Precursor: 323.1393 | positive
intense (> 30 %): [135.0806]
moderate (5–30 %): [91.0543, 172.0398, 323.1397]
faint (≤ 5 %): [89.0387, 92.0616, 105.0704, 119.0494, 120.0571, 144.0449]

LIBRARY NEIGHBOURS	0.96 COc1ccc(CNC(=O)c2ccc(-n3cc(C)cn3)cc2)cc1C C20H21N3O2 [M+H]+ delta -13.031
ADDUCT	[M+H]+
NEUTRAL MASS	322.1317
FORMULA	C19H18N2O3
GROUPS	amide, methoxy, benzene ring, pyridine
SMILES	c1cccc2c(=O)[nH]cc(C(=O)NCc3ccc(OC)c(C)c3)c12
INSTRUMENT	Bruker timsTOF Pro 2
COLLISION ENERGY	20/40/60 eV combined
CCS	183.9
